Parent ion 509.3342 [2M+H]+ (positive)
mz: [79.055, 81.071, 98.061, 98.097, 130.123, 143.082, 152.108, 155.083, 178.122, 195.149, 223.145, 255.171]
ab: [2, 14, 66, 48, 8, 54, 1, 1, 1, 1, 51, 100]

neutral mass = 254.1630
formula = C13H22N2O3
smiles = COCC1(CNC(=O)C2CCCC(=O)N2)CCC1
instrument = Bruker timsTOF Pro 2
collision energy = 40 eV
ccs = 225.8
